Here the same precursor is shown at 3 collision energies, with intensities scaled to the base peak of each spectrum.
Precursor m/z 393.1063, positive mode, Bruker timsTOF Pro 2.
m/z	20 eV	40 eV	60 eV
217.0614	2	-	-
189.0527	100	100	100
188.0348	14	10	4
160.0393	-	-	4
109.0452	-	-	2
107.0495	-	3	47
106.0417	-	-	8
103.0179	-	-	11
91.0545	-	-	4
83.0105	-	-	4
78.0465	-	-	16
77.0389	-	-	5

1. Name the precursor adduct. [M+H]+
2. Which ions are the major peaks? 189.0527 C9H8F3O+; 107.0495 C7H7O+; 103.0179 C7H3O+; 78.0465 C6H6+
3. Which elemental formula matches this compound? C19H15F3N2O4
4. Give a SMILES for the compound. CN1C(=O)c2ccc(C(=O)NCc3ccc(OCC(F)(F)F)cc3)cc2C1=O
